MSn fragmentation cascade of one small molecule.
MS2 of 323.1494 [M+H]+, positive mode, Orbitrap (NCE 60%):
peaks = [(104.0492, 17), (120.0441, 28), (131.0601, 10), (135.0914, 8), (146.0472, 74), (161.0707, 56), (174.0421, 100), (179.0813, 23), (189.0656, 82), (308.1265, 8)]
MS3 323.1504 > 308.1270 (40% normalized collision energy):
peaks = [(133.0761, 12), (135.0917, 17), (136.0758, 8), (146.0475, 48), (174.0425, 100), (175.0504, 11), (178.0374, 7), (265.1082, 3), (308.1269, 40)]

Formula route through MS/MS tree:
C18H19N4O2+ -(CH3)-> C17H16N4O2+
What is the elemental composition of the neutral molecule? C18H18N4O2. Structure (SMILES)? COc1c2ccc(C(=O)N3CCCc4cnccc43)cc2nn1C.
